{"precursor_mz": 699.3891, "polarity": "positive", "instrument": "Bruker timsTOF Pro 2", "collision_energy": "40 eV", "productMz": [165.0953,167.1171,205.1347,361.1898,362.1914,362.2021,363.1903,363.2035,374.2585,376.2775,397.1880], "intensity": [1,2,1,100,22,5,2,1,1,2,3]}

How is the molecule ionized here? [2M+Na]+
Suggest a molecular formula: C21H26N2O2
Chemical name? (4S,5R)-4-[({1-[3-(hydroxymethyl)phenyl]ethyl}amino)methyl]-1-methyl-5-phenylpyrrolidin-2-one
Structure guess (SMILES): c1ccc(C2C(CNC(C)c3cccc(CO)c3)CC(=O)N2C)cc1
